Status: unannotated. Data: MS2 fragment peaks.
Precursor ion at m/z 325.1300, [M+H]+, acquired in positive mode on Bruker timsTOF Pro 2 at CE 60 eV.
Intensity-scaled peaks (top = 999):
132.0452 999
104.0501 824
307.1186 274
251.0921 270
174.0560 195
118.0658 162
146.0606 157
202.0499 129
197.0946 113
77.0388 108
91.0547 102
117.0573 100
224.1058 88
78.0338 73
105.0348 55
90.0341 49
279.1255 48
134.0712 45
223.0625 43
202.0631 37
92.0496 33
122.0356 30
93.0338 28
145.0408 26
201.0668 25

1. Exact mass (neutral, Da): 324.1222
2. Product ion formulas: 307.1186 C17H15N4O2+, 132.0452 C8H6NO+, 104.0501 C7H6N+
3. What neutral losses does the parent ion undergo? H2O (water) to 307.1186
4. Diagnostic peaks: 105.0348 = benzoyl; 77.0388 = phenyl
5. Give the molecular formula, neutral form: C17H16N4O3
6. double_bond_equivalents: 12
7. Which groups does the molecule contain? amide, imide, benzene ring, pyrazole
8. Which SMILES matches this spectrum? O=C(Nc1cc2n(n1)CCC2)c1cccc(N2C(=O)CCC2=O)c1
